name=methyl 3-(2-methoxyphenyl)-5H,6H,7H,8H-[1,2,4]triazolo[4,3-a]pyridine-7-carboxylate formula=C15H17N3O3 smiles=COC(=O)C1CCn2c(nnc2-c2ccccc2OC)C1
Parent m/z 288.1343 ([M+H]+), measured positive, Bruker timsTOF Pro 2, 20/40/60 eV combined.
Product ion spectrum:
<p m="288.1366" h="999"/> C15H18N3O3+,<p m="214.0985" h="376"/> C12H12N3O+,<p m="212.0828" h="173"/> C12H10N3O+,<p m="213.0901" h="119"/>,<p m="228.1143" h="62"/> C13H14N3O+,<p m="273.1116" h="39"/> C14H15N3O3+
CCS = 164.6
